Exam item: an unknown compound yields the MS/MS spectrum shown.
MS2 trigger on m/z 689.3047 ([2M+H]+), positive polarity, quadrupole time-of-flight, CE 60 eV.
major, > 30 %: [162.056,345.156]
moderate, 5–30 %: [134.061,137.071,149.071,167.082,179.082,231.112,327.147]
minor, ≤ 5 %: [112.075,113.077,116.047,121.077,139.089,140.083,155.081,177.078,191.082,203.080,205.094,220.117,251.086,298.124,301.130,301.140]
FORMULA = C17H20N4O4
SMILES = Cn1cc(OC2COCC2NC(=O)c2cc(C3CC3)[nH]c(=O)c2)cn1
